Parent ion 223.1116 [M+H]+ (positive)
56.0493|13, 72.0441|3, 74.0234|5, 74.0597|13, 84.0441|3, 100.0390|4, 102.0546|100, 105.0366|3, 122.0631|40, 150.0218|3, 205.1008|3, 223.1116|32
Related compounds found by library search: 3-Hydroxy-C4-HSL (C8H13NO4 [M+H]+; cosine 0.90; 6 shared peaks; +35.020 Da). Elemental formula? C8H18N2O3S. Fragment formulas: 122.0631 C4H12NOS+, 102.0546 C4H8NO2+, 74.0597 C3H8NO+, 74.0234 C2H4NO2+, 56.0493 C3H6N+. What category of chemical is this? Carboxylic acids and derivatives / Amino acids, peptides, and analogues. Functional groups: carboxylic acid, primary amine. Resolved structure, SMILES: CCCCS(=N)(=O)CCC(N)C(=O)O. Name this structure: l-buthionine sulfoximine. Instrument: Orbitrap ID-X. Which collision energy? NCE 15%.
